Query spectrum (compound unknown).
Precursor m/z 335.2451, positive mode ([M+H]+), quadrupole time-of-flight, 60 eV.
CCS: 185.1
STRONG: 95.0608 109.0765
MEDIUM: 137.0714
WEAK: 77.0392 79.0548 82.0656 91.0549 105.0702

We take [M+H]+, so the intact neutral weighs 335.2451 - 1.0073 = 334.2378 Da.
Candidates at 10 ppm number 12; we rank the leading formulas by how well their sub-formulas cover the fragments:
C18H30N4O2 +2.8 ppm, 100%
C23H30N2 -9.2 ppm, 95%
C13H28F2N8 -8.0 ppm, 93%
C11H30N10S +0.8 ppm, 88%
In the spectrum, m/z 137.0714 is attributed to C7H9N2O+ from C18H30N4O2, which C23H30N2 cannot reproduce.
Consensus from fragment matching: C18H30N4O2 (+2.8 ppm error, RDBE 6).
Product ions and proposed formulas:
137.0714 C7H9N2O+, loss of C11H22N2O
109.0765 C6H9N2+, loss of C12H22N2O2
105.0702 C8H9+, loss of C10H22N4O2
95.0608 C5H7N2+, loss of C13H24N2O2
91.0549 C7H7+, loss of C11H24N4O2
77.0392 C6H5+, loss of C12H26N4O2
Suggested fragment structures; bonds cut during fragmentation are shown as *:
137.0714 *C(=O)CCc1ccn(C)n1
109.0765 *CCc1ccn(C)n1
95.0608 *Cc1ccn(C)n1
It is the C18H30N4O2 compound drawn as CC(C)C1N(C)CC12CC(O)C(NC(=O)CCc1ccn(C)n1)C2.
